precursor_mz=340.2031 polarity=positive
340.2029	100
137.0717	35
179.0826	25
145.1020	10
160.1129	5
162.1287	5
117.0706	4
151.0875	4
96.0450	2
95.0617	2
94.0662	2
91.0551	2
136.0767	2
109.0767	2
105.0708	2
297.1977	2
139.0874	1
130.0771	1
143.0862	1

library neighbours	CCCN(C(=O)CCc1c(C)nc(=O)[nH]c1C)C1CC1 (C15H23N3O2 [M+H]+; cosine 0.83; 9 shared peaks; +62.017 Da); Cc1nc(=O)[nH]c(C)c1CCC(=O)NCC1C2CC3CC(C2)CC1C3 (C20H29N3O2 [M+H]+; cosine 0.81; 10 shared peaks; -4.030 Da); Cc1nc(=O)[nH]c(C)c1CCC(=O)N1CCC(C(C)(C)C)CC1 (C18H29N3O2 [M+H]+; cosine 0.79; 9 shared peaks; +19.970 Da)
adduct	[M+H]+
formula	C20H25N3O2
fragments	179.0826 C9H11N2O2+, 162.1287 C11H16N+, 160.1129 C11H14N+, 151.0875 C8H11N2O+, 145.1020 C11H13+, 137.0717 C7H9N2O+, 117.0706 C9H9+
groups	amide, benzene ring, pyrimidine
smiles	CCC1c2ccccc2CCN1C(=O)CCc1c(C)nc(=O)[nH]c1C
instrument	Bruker timsTOF Pro 2
collision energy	stepped 20/40/60 eV
ccs	178.6
